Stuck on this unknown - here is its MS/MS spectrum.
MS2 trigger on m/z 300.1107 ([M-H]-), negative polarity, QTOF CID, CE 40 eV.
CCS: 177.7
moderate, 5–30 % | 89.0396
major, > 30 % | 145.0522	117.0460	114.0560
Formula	C14H15N5O3
Groups	carboxylic acid; amide; benzene ring; pyrrolidine
Smiles	O=C(O)C1CCCN1C(=O)Cn1nnc(-c2ccccc2)n1
